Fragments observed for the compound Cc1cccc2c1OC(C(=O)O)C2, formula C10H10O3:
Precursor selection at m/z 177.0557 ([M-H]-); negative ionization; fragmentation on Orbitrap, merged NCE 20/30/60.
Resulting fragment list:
[132.0574,3]; [133.0653,100]; [148.0525,6]; [149.0603,7]; [177.0553,16]
